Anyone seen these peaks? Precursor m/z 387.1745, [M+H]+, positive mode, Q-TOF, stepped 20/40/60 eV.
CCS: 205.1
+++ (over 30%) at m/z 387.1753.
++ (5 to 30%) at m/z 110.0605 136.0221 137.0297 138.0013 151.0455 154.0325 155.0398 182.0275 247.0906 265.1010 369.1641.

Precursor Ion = C21H27N2O3S+
Neutral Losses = H2O (water) to 369.1641
Formula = C21H26N2O3S
Rdbe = 10
Smiles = Cc1ccc(C)c(OC2CCN(C(=O)c3cnc(C4CCCO4)s3)CC2)c1
